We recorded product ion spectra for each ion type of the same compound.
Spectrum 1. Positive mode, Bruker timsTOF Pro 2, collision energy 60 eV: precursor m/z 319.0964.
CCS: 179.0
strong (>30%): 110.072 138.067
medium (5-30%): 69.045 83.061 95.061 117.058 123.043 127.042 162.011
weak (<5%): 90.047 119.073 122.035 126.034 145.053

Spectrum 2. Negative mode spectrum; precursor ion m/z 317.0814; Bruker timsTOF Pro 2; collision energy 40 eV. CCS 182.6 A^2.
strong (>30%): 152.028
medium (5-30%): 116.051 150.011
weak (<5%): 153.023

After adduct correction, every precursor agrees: 318.0891 from 319.0964 as [M+H]+; 318.0887 from 317.0814 as [M-H]-.
Formula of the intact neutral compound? C15H15ClN4O2. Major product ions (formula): from the [M-H]- precursor, 152.028 C8H7ClN-, 150.011 C8H5ClN-, 116.051 C8H6N-. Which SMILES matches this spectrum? Cc1cc(NC(=O)C(=O)N2CCc3cc(Cl)ccc32)nn1C.
